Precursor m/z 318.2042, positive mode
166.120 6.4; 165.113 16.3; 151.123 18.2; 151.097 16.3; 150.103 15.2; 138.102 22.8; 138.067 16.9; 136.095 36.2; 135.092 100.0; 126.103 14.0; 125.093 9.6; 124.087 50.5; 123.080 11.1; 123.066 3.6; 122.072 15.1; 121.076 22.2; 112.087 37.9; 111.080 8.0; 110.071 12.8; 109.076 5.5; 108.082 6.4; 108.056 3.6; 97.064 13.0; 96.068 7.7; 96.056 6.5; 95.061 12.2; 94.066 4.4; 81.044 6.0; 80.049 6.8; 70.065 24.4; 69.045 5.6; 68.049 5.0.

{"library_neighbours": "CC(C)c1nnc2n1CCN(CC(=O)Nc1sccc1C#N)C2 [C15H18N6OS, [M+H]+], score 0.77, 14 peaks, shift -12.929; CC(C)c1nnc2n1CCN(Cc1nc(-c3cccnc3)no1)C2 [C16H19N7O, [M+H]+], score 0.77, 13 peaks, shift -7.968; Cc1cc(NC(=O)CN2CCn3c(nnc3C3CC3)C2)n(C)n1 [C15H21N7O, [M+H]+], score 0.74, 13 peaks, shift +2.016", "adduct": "[M+H]+", "formula": "C15H23N7O", "rdbe": "8", "groups": "amide; tertiary amine; pyrazole", "smiles": "Cc1cc(NC(=O)CN2CCn3c(nnc3C(C)C)C2)n(C)n1", "instrument": "Bruker timsTOF Pro 2", "collision_energy": "60 eV", "ccs": "179.5"}
